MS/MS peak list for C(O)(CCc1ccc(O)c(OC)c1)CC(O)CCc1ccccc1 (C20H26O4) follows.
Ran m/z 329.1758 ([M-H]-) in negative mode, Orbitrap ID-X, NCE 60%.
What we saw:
93.034, 7 C6H5O-
109.029, 6 C6H5O2-
117.071, 5 C9H9-
121.029, 39 C7H5O2-
135.045, 100 C8H7O2-
255.174, 9 C18H23O-
